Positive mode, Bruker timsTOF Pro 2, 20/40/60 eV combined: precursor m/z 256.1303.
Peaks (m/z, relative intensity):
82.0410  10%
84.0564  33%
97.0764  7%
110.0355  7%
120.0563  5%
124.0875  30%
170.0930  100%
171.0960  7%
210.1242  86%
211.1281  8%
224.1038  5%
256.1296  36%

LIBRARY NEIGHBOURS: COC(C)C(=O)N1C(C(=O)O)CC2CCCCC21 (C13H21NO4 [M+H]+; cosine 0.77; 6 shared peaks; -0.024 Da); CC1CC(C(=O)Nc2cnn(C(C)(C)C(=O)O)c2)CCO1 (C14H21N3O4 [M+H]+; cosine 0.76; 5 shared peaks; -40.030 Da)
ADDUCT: [M+H]+
NEUTRAL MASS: 255.1219
FORMULA: C11H17N3O4
PRECURSOR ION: C11H18N3O4+
SMILES: COCCC(=O)Nc1cnn(C(C)(C)C(=O)O)c1
